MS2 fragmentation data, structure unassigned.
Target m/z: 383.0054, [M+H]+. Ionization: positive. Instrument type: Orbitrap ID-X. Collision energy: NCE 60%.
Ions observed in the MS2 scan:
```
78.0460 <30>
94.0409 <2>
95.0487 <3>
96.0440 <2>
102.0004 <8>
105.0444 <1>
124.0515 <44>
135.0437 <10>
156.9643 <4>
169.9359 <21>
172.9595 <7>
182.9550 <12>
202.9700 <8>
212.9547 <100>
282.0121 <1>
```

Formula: C15H15BrN2O3S
Smiles: COc1ccc(Br)c(C(=O)N2CCC(Oc3nccs3)C2)c1
